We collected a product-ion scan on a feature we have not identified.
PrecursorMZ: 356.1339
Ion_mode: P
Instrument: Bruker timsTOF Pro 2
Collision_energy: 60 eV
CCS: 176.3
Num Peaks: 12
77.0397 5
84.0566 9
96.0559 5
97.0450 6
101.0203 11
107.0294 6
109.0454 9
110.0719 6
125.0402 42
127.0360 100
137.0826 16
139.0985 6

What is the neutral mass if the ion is [M+H]+? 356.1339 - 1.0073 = 355.1266 Da.
75 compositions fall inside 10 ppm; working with C15H16F3N5O2 (+2.9 ppm; RDBE 9).
Fragment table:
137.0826 C6H9N4+, loss of C9H8F3NO2
125.0402 C7H6FO+, loss of C8H11F2N5O
107.0294 C7H4F+, loss of C8H13F2N5O2
97.0450 C6H6F+, loss of C9H11F2N5O2
96.0559 C4H6N3+, loss of C11H11F3N2O2
84.0566 C3H6N3+, loss of C12H11F3N2O2
Annotation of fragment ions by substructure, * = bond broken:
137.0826 *N1CCn2nc(C)nc2C1
125.0402 *Cc1c(F)cccc1O*
107.0294 *Cc1c(*)cccc1F
97.0450 *c1cccc(F)c1*
Formula C15H16F3N5O2 - structure Cc1nc2n(n1)CCN(C(=O)NCc1c(F)cccc1OC(F)F)C2.
